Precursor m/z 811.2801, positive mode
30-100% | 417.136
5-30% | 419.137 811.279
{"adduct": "[2M+Na]+", "neutral_mass": "394.1463", "formula": "C21H22N4O2S", "precursor_ion": "C42H44N8NaO4S2+", "instrument": "Bruker timsTOF Pro 2", "collision_energy": "20 eV", "ccs": "278.9"}
